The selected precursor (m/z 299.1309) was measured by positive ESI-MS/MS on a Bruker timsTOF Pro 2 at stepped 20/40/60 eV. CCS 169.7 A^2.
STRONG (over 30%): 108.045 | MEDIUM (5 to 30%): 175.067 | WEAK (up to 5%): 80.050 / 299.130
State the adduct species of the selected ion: [M+H]+. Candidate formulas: C16H15FN4O (+2.1 ppm), C9H23N4O3PS (+2.6 ppm), C12H20F2O6 (+2.8 ppm), C17H24Cl2 (-6.3 ppm), C11H21F2N2O3P (-7.3 ppm); 32 CHNOPSFCl formulas within 10 ppm. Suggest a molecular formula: C16H15FN4O. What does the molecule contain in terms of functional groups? amide, benzene ring, pyrazole, aryl fluoride. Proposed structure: Cc1[nH]ccc1C(=O)NCc1ccn(-c2ccc(F)cc2)n1.
